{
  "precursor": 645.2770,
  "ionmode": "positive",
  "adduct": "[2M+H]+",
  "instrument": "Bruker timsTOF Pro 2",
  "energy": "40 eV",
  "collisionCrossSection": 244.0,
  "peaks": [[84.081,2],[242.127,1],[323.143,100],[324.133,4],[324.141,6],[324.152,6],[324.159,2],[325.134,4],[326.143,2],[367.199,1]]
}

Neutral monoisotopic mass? 322.1351. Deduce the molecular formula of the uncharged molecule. C16H22N2O3S. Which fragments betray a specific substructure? 84.081 = tetrahydropyridinium (piperidine type). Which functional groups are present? amide, sulfonamide, benzene ring, piperidine. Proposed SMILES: O=C(Nc1cccc(S(=O)(=O)N2CCCCC2)c1)C1CCC1.
